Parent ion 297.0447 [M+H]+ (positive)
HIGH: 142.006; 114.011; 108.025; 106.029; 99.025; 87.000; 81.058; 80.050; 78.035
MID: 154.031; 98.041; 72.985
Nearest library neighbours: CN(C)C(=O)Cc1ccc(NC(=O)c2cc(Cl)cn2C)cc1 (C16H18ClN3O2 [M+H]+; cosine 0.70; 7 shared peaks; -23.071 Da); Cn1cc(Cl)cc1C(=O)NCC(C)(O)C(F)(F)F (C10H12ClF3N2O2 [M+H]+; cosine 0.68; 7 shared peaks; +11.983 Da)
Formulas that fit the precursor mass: C7H14F2O8S (-1.1 ppm), C15H14Cl2O2 (+1.1 ppm), C13H10ClFN2O3 (+3.5 ppm), C8H13ClN4O4S (+9.5 ppm); 69 CHNOPSFCl formulas within 10 ppm
Molecular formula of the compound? C13H10ClFN2O3
Key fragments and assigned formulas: 154.031 C7H5FNO2+; 114.011 C5H5ClN+; 106.029 C6H4NO+; 81.058 C5H7N+
What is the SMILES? Cn1cc(Cl)cc1C(=O)Nc1cc(C(=O)O)ccc1F
Instrument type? Bruker timsTOF Pro 2
Energy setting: 60 eV
Collision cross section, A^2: 166.8
